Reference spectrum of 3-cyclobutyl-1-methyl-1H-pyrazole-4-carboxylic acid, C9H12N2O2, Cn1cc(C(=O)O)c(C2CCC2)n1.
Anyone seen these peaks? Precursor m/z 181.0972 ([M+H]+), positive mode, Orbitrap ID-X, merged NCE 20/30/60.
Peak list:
42.034 0.09; 54.034 0.03; 55.054 0.06 [C4H7+]; 56.049 0.02; 67.041 0.03; 68.049 0.04; 80.049 0.05; 82.029 0.02; 83.060 0.03 [C4H7N2+]; 95.049 0.03; 107.060 0.03 [C6H7N2+]; 109.076 0.07 [C6H9N2+]; 135.055 0.51 [C7H7N2O+]; 153.066 0.96 [C7H9N2O2+]; 181.097 1.00 [C9H13N2O2+]
